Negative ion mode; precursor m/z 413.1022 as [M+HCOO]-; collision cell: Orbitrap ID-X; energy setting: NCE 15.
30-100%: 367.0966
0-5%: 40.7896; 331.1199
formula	C19H17ClN4O2
rdbe	13
smiles	NC(=O)CC(NC(=O)c1cn[nH]c1-c1ccccc1Cl)c1ccccc1
